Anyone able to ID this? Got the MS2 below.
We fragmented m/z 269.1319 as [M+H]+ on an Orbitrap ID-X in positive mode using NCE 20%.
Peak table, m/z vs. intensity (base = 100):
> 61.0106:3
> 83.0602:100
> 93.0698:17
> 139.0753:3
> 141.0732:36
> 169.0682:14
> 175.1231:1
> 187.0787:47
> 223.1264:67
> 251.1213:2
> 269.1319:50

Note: [M+H]+ assumed; M = 269.1319 - 1.0073 = 268.1246 Da.
Formula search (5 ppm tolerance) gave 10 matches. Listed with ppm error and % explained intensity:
C13H20N2O2S +0.3 ppm, 100%
C11H14F2N6 -0.7 ppm, 57%
C8H21ClN6S +3.5 ppm, 48%
C10H21FN2O3S -4.0 ppm, 64%
C8H15F3N6O -4.9 ppm, 41%
Scoring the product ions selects C13H20N2O2S (mass error +0.3 ppm, RDBE 5).
Explained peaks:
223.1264 C12H19N2S+, loss of formic acid (or H2O + CO) (CH2O2)
187.0787 C9H15O2S+, loss of C4H6N2
169.0682 C9H13OS+, loss of C4H8N2O
141.0732 C8H13S+, loss of C5H8N2O2
93.0698 C7H9+, loss of C6H12N2O2S
83.0602 C4H7N2+, loss of C9H14O2S
Fragment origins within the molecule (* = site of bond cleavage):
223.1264 *C1(n2cc(C)cn2)CCC(CSC)CC1
187.0787 *C1(C(=O)O)CCC(CSC)CC1
169.0682 *C(=O)C1(*)CCC(CSC)CC1
141.0732 *C1(*)CCC(CSC)CC1
Best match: CSCC1CCC(C(=O)O)(n2cc(C)cn2)CC1 [C13H20N2O2S]
